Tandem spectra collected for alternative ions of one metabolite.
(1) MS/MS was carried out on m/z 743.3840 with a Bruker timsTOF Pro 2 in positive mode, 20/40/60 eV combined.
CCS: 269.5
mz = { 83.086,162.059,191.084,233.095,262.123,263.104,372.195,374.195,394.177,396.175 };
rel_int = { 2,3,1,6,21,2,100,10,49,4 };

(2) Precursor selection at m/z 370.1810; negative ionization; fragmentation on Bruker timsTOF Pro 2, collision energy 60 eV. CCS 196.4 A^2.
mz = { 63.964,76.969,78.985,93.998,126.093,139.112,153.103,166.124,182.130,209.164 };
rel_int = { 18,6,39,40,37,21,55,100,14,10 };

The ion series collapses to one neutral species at 371.1884 from 743.3840 as [2M+H]+, 371.1883 from 370.1810 as [M-H]-.
{"formula": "C17H29N3O4S", "fragments": "from the [2M+H]+ precursor, 372.195 C17H30N3O4S+, 233.095 C9H17N2O3S+", "smiles": "CS(=O)(=O)N1CCC(CNC(=O)C2CN(C(=O)C3CCCCC3)C2)C1"}
